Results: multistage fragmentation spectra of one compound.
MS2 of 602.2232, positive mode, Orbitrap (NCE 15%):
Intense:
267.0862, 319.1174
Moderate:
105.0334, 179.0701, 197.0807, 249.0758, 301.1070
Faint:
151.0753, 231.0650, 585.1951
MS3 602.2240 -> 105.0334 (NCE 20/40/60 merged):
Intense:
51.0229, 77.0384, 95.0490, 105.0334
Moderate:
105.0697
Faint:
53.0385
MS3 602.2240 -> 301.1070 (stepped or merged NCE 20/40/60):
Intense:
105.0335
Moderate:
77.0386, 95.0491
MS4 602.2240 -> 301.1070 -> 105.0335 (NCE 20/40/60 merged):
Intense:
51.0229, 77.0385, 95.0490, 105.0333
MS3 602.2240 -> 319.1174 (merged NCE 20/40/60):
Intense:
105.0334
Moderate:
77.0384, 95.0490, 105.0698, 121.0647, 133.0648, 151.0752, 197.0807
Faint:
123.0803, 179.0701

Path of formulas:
C30H36NO12+ -(C23H31NO11)-> C7H5O+
C30H36NO12+ -(C13H19NO7)-> C17H17O5+ -(C10H12O4)-> C7H5O+
C30H36NO12+ -(C13H17NO6)-> C17H19O6+
1. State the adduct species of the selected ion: [M+NH4]+
2. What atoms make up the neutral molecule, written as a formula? C30H32O12
3. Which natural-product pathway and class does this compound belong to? Terpenoids; Monoterpenoids; Pinane monoterpenoids
4. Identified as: Benzoylalbiflorin
5. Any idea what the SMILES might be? CC12CC(O)C3CC1(OC1OC(COC(=O)c4ccccc4)C(O)C(O)C1O)C3(COC(=O)c1ccccc1)C(=O)O2
6. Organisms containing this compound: Paeonia lactiflora, Paeonia veitchii, Paeonia delavayi
